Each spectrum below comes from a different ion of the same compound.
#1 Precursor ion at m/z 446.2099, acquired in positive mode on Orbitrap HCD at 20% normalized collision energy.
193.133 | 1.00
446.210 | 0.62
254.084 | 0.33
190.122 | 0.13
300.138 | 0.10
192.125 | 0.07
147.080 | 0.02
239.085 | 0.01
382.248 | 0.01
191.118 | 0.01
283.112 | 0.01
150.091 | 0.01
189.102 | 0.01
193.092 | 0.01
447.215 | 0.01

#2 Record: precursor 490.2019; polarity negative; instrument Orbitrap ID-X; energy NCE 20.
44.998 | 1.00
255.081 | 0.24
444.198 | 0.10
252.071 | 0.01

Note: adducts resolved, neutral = 445.2026 from 446.2099 as [M+H]+, 445.2037 from 490.2019 as [M+HCOO]-.
Anyone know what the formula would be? C23H31N3O4S. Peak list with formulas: from the [M+H]+ precursor, 300.138 C13H22N3O3S+, 254.084 C12H16NO3S+, 193.133 C11H17N2O+, 192.125 C11H16N2O+, 190.122 C12H16NO+. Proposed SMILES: COc1ccccc1N1CCN(S(=O)(=O)CCNC(=O)CCCc2ccccc2)CC1.
